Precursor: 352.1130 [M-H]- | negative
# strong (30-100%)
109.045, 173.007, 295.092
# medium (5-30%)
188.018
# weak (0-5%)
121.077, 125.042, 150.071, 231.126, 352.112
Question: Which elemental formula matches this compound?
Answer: C16H20FN3O3S
Question: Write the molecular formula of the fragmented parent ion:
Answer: C16H19FN3O3S-
Question: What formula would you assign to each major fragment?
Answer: 173.007 C7H6FO2S-, 109.045 C7H6F-
Question: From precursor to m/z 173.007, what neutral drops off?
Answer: C9H13N3O
Question: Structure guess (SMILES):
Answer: C1CC(Cc2nnc(C)o2)CC1NS(=O)(=O)c1cc(F)ccc1C
Question: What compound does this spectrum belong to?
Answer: 5-fluoro-2-methyl-N-[(1S,3R)-3-[(5-methyl-1,3,4-oxadiazol-2-yl)methyl]cyclopentyl]benzene-1-sulfonamide
Question: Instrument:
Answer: Bruker timsTOF Pro 2
Question: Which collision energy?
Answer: 40 eV
Question: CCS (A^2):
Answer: 180.3
